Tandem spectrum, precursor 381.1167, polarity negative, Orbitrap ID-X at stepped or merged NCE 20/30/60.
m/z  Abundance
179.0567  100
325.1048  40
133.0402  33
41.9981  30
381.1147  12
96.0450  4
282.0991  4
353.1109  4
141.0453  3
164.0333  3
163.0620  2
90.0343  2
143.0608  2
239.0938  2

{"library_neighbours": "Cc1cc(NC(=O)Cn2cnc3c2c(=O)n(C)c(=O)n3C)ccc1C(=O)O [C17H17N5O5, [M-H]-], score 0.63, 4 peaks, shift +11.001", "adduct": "[M-H]-", "formula": "C15H14N10O3", "fragments": "353.1109 C15H13N8O3-, 282.0991 C14H12N5O2-, 179.0567 C7H7N4O2-, 133.0402 C7H5N2O-, 41.9981 CNO-", "diagnostic_ions": "41.9981 = cyanate", "groups": "amide, imide, urea, pyridine, imidazole", "smiles": "C1(=O)NC(=O)C(CNC(=O)c2ccc(-c3nn[nH]n3)cn2)(c2nccn2C)N1"}
